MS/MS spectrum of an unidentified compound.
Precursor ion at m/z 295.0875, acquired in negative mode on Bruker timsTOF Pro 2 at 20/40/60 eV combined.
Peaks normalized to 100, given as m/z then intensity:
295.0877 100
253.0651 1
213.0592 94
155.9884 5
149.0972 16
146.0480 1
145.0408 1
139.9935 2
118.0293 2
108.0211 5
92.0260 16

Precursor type [M-H]-; M(neutral) = 295.0875 + 1.0073 = 296.0948 Da.
10 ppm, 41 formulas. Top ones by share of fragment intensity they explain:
C12H16N4O3S +1.6 ppm, 100%
C12H14ClFN6 -1.6 ppm, 98%
C8H15F2N6O2P -4.9 ppm, 99%
C13H17N2O4P +7.4 ppm, 99%
Tie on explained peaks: C12H16N4O3S vs C13H17N2O4P. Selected C12H16N4O3S at +1.6 ppm, RDBE 7.
Peak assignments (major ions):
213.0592 C10H13O3S-, loss of C2H2N4
149.0972 C10H13O-, loss of C2H2N4O2S
Pieces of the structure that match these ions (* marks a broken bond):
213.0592 *S(=O)(=O)c1ccc(OCC(C)C)cc1
149.0972 *c1ccc(OCC(C)C)cc1
Identified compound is 4-(2-methylpropoxy)-N-(1H-1,2,3-triazol-4-yl)benzene-1-sulfonamide; C12H16N4O3S; CC(C)COc1ccc(S(=O)(=O)Nc2c[nH]nn2)cc1
